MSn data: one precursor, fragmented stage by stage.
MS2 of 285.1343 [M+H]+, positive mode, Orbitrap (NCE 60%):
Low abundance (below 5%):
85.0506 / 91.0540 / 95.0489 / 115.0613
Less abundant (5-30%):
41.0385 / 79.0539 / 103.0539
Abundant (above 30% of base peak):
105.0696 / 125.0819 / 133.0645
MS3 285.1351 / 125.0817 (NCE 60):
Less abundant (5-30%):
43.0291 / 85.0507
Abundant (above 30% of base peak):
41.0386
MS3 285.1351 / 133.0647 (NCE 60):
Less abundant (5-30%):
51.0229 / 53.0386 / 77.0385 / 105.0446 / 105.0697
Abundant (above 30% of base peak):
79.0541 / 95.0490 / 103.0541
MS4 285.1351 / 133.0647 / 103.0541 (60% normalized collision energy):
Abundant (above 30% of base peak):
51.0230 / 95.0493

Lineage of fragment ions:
C15H17N4O2+, minus C10H8O2 gives C5H9N4+
C15H17N4O2+, minus C6H8N4O gives C9H9O+, minus CH2O gives C8H7+
formula: C15H16N4O2
smiles: O=C(Nc1nncn1C1CC1)C1CCOc2ccccc21
